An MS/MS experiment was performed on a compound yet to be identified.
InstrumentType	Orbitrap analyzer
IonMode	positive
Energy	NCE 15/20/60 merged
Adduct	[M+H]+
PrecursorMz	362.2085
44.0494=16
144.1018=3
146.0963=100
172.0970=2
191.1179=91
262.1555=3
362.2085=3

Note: [M+H]+ assumed; M = 362.2085 - 1.0073 = 361.2012 Da.
18 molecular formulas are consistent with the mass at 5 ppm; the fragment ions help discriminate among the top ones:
C12H27N9O2S +1.1 ppm, 100%
C19H27N3O4 +3.0 ppm, 100%
C17H29F2N3OS +3.6 ppm, 98%
Tie-break: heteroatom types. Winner C19H27N3O4 (+3.0 ppm, RDBE 8); runner-up C12H27N9O2S needs more element kinds.
Annotated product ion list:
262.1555 C14H20N3O2+, loss of C5H8O2
191.1179 C11H15N2O+, loss of C8H13NO3
146.0963 C10H12N+, loss of C9H16N2O4
144.1018 C7H14NO2+, loss of C12H14N2O2
44.0494 C2H6N+, loss of C17H22N2O4
Likely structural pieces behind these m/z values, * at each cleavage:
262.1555 *NC(C)C(=O)NC1C(=O)N(C)CCc2ccccc21
191.1179 *NC1C(=O)N(C)CCc2ccccc21
144.1018 *C(C)NC(=O)C(O)C(C)C
Result: Semagacestat | C19H27N3O4 | CC(NC(=O)C(O)C(C)C)C(=O)NC1C(=O)N(C)CCc2ccccc21
